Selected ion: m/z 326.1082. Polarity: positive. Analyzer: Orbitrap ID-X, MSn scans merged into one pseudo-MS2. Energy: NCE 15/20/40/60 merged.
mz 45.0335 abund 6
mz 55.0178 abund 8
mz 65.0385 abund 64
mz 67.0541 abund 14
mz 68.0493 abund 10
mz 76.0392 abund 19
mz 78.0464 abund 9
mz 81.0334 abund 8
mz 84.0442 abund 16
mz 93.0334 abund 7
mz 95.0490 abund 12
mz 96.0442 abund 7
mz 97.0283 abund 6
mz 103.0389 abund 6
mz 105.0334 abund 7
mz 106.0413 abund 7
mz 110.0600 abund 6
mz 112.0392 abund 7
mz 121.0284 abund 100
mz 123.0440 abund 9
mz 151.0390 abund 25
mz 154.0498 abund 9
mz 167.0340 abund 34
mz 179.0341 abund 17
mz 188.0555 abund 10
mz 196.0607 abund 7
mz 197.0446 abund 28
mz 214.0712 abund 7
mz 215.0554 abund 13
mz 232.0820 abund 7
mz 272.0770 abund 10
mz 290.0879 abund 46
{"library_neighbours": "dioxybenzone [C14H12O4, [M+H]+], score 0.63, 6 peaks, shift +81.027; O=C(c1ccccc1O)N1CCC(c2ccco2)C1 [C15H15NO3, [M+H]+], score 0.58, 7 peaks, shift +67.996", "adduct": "[M+H]+", "candidate_formulas": "C11H19NO10 (+0.1 ppm), C13H16FN5O2S (+0.2 ppm), C13H13F6N3 (-1.4 ppm), C8H19F4N5S2 (-2.7 ppm), C10H14F3N5O4 (+3.5 ppm); 30 CHNOPSFCl formulas within 5 ppm", "formula": "C11H19NO10", "fragments": "290.0879 C11H16NO8+, 272.0770 C11H14NO7+, 215.0554 C9H11O6+, 197.0446 C9H9O5+, 188.0555 C7H10NO5+, 167.0340 C8H7O4+, 84.0442 C4H6NO+, 76.0392 C2H6NO2+", "neutral_losses": "H4O2 (two waters) to 290.0879", "class": "Organic oxygen compounds > Organooxygen compounds > Carbohydrates and carbohydrate conjugates", "np_class": "Carbohydrates; Aminosugars and aminoglycosides", "smiles": "C1(O)(C(=O)O)CC(O)C(NC(=O)CO)C(C(O)C(O)CO)O1", "name": "3,5-Dideoxy-5-((Hydroxyacetyl)amino)-D-glycero-D-galacto-2-nonulosonic Acid"}
